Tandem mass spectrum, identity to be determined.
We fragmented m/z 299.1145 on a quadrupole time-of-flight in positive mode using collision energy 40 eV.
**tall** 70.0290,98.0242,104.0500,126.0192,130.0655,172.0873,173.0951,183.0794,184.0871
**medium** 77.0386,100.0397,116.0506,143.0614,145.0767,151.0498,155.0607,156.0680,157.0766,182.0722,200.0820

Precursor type [M+H]+; M(neutral) = 299.1145 - 1.0073 = 298.1072 Da.
36 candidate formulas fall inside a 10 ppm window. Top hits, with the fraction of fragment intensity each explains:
C15H14N4O3 +2.1 ppm, 96%
C9H15N8O2P +5.6 ppm, 88%
C12H18N4O3S -9.2 ppm, 83%
C15H14N4O3 explains the most fragment signal, so it is taken as the formula (+2.1 ppm, 11 rings plus double bonds).
Main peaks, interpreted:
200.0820 C11H10N3O+, loss of C4H5NO2
184.0871 C11H10N3+, loss of C4H5NO3
172.0873 C10H10N3+, loss of C5H5NO3
157.0766 C10H9N2+, loss of C5H6N2O3
156.0680 C10H8N2+, loss of C5H7N2O3
126.0192 C5H4NO3+, loss of C10H11N3
98.0242 C4H4NO2+, loss of C11H11N3O
77.0386 C6H5+, loss of C9H10N4O3; phenyl
70.0290 C3H4NO+, loss of C12H11N3O2
Substructures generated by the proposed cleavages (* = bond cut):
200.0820 *C(=O)Nc1cn(-c2ccccc2)nc1C
172.0873 *Nc1cn(-c2ccccc2)nc1C
157.0766 *c1cn(-c2ccccc2)nc1C
156.0680 *c1cn(-c2ccccc2)nc1C
Everything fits COc1cc(C(=O)Nc2cn(-c3ccccc3)nc2C)on1, a C15H14N4O3 molecule.
